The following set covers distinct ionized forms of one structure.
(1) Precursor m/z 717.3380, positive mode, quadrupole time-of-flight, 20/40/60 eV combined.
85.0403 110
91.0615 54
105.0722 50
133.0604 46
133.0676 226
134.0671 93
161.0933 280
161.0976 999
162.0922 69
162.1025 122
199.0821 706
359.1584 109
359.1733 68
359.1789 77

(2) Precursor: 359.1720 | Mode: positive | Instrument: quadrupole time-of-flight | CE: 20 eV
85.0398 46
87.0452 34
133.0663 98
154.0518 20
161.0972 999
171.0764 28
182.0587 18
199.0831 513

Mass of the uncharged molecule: 358.1654 from 717.3380 as [2M+H]+; 358.1647 from 359.1720 as [M+H]+.
{"formula": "C18H22N4O4", "fragments": "from the [M+H]+ precursor, 199.0831 C7H11N4O3+; 161.0972 C11H13O+; 133.0663 C9H9O+; 87.0452 C4H7O2+", "smiles": "c1(OC)cccc(C2(NC(=O)c3cn(C4COCC4O)nn3)CCC2)c1"}
